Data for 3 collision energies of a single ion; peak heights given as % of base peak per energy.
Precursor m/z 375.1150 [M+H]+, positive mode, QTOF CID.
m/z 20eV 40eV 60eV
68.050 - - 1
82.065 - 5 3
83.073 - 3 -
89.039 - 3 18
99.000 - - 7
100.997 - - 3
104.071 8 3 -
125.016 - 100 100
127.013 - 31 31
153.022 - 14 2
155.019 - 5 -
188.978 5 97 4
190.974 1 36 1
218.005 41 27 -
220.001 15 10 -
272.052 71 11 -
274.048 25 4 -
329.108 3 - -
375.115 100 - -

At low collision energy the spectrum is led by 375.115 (C16H24ClN2O4S+); at high energy, 125.016 (C7H6Cl+) takes over.
{"fragments": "272.052 C12H15ClNO2S+; 218.005 C8H9ClNO2S+; 188.978 C7H6ClO2S+; 125.016 C7H6Cl+; 89.039 C7H5+", "formula": "C16H23ClN2O4S", "smiles": "CCN(CC(=O)O)C1CCN(S(=O)(=O)c2cccc(C)c2Cl)CC1"}
